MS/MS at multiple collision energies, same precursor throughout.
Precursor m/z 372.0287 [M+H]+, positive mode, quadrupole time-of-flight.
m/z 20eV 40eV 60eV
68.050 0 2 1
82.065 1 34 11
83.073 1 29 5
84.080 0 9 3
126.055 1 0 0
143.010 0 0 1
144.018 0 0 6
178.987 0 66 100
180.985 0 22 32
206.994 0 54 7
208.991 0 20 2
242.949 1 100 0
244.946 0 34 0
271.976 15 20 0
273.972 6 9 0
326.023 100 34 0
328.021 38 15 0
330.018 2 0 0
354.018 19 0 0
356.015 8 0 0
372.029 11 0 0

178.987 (C7H3ClF3+) becomes the base peak at high energy, while 326.023 (C12H12ClF3NO2S+) holds that role at low energy.
What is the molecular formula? C13H13ClF3NO4S
Q: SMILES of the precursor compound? O=C(O)C1CCN(S(=O)(=O)c2cc(C(F)(F)F)ccc2Cl)CC1
